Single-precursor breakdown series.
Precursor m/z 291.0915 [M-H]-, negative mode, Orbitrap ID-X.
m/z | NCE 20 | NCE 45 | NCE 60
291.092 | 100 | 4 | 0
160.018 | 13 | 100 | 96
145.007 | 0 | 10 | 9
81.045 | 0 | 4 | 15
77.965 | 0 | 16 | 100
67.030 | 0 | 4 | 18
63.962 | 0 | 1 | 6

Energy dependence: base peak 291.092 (C13H15N4O2S-) at low CE -> 77.965 (NO2S-) at high CE.
For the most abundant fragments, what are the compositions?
160.018 C4H6N3O2S-, 145.007 C4H5N2O2S-, 81.045 C4H5N2-, 77.965 NO2S-, 67.030 C3H3N2-
Proposed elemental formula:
C13H16N4O2S
Which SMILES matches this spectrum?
Cn1cnc(S(=O)(=O)NC2Cc3ccccc3C2N)c1
